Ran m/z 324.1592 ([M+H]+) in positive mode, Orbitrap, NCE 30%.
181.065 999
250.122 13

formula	C20H21NO3
fragments	181.065 C13H9O+
rdbe	11
smiles	CCOC(=O)C1CCCN1C(=O)c1ccc(-c2ccccc2)cc1
